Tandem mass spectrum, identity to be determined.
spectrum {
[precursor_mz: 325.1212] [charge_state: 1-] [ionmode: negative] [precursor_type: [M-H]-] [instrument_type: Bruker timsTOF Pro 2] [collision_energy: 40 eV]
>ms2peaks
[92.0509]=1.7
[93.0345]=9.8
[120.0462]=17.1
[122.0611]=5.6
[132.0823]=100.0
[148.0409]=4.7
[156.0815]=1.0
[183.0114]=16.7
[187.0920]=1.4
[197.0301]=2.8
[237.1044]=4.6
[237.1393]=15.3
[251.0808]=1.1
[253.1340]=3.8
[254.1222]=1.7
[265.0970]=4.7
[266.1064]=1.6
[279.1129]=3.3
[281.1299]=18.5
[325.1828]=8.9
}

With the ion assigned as [M-H]-, the free molecule has mass 325.1212 + 1.0073 = 326.1285.
My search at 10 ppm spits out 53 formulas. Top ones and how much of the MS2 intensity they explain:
C9H23N6O3PS -1.6 ppm, 94%
C15H19FN2O5 +2.1 ppm, 97%
C13H21F3N2O2S +2.7 ppm, 93%
C11H18N8O2S +3.5 ppm, 96%
C18H18N2O4 +5.6 ppm, 98%
Parsimony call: C18H18N2O4 (+5.6 ppm, RDBE 11) beats C15H19FN2O5, which covers the fragments equally but needs more heteroatom kinds.
Fragment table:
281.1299 C17H17N2O2-, loss of carbon dioxide (CO2)
265.0970 C16H13N2O2-, loss of C2H4O2
237.1393 C16H17N2-, loss of C2O4
132.0823 C9H10N-, loss of C9H7NO4
122.0611 C7H8NO-, loss of C11H9NO3
120.0462 C7H6NO-, loss of C11H11NO3
93.0345 C6H5O-, loss of C12H12N2O3
Best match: 5-(6-cyclopropyl-2-methylpyridine-3-carbonyl)-4H,5H,6H,7H-furo[3,2-c]pyridine-4-carboxylic acid (C18H18N2O4), SMILES C1CN(C(=O)c2ccc(C3CC3)nc2C)C(C(=O)O)c2ccoc21
